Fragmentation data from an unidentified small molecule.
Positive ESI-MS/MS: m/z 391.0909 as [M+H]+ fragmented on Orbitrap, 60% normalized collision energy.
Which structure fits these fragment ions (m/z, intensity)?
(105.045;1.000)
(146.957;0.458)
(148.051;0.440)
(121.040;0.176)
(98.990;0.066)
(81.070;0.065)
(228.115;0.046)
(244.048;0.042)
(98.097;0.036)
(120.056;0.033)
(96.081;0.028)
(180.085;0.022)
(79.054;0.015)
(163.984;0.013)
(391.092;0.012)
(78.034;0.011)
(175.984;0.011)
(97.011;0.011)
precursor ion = C17H19N4O3S2+
formula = C17H18N4O3S2
groups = sulfonamide; pyridine; thiophene
smiles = C1CCCC(NS(=O)(=O)c2cccs2)(c2nc(-c3cccnc3)no2)C1
